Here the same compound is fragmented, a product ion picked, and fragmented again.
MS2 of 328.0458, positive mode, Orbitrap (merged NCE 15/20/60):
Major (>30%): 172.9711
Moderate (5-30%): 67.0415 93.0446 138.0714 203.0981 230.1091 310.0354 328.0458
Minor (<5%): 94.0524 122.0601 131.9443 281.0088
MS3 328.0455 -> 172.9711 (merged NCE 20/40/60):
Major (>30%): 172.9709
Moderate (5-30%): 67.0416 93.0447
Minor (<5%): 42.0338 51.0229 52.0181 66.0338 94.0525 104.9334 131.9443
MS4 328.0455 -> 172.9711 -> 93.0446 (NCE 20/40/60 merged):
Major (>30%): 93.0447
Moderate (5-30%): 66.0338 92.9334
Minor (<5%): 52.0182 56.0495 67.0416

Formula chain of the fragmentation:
C13H16BrFN3O+ -(C8H10FNO)-> C5H6BrN2+ -(BrH)-> C5H5N2+
{"adduct": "[M+H]+", "formula": "C13H15BrFN3O", "smiles": "Cn1ncc(Br)c1CNCC(O)c1ccccc1F"}
